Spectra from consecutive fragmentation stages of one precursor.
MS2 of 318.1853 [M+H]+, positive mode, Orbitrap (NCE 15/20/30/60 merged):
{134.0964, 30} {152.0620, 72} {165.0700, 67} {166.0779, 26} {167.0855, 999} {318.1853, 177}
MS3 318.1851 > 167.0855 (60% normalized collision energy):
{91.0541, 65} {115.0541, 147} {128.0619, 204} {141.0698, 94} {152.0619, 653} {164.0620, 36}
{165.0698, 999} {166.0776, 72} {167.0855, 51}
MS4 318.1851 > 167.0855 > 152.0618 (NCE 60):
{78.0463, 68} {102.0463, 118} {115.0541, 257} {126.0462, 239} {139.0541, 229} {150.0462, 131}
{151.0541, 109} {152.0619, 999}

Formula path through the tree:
C22H24NO+ -(C9H13NO)-> C13H11+ -(CH3)-> C12H8+
Question: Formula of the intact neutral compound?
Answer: C22H23NO
Question: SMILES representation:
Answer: CC(NCc1ccc(-c2ccccc2)cc1)C(O)c1ccccc1
